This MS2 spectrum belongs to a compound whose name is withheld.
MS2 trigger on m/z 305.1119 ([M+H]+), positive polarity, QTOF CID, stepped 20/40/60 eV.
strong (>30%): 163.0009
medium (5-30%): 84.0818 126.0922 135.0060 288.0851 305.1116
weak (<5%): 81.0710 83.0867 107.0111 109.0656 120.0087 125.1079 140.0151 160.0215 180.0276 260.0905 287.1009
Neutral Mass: 304.1035
Precursor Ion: C13H16F3N2O3+
Fragments: 288.0851 C13H13F3NO3+; 163.0009 C6H2F3O2+; 135.0060 C5H2F3O+
Neutral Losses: H3N (ammonia) to 288.0851
Diagnostic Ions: 84.0818 = tetrahydropyridinium (piperidine type)
Formula: C13H15F3N2O3
Rdbe: 6
Groups: amide; lactam; furan; trifluoromethyl
Smiles: O=C1CCC(NC(=O)c2ccoc2C(F)(F)F)C(C)(C)N1
